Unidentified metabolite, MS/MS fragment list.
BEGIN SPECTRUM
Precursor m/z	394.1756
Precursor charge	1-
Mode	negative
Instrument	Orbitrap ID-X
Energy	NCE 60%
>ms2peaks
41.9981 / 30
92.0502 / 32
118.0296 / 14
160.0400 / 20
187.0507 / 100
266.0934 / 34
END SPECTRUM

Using [M-H]-, the arithmetic 394.1756 + 1.0073 gives 395.1829 Da for M.
The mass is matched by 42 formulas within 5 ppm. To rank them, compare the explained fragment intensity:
C15H22FN9O3 -0.2 ppm, 100%
C18H21N9O2 +2.7 ppm, 100%
C22H25N3O4 -4.1 ppm, 100%
C17H34ClN3OS2 -0.8 ppm, 94%
C18H29F3NO3P -2.1 ppm, 91%
In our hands C22H25N3O4 and C18H21N9O2 covered the product ions equally; we went with C22H25N3O4 (-4.1 ppm, RDBE 12).
So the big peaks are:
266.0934 C15H12N3O2-, loss of C7H12O2
187.0507 C10H7N2O2-, loss of C12H17NO2
160.0400 C9H6NO2-, loss of C13H18N2O2
92.0502 C6H6N-, loss of C16H18N2O4
41.9981 CNO-, loss of C21H24N2O3; cyanate
Candidate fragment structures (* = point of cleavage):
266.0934 *CC(*)NC(=O)c1cccc(NC(=O)c2cccnc2)c1
92.0502 *Nc1cccc(*)c1
The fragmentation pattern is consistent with CCOC1CC(NC(=O)c2cccc(NC(=O)c3cccnc3)c2)C12CCCO2, formula C22H25N3O4.
